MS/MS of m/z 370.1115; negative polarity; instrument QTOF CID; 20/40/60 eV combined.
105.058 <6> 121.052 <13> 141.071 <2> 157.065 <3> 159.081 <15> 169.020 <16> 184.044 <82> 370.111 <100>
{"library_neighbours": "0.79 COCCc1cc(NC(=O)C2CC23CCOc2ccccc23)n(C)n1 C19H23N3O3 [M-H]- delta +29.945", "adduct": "[M-H]-", "neutral_mass": "371.1191", "formula": "C20H21NO4S", "precursor_ion": "C20H20NO4S-", "fragments": "184.044 C8H10NO2S-; 169.020 C7H7NO2S-; 159.081 C11H11O-", "groups": "amide, sulfone, benzene ring", "smiles": "Cc1ccc(S(C)(=O)=O)c(NC(=O)C2CC23CCOc2ccccc23)c1"}
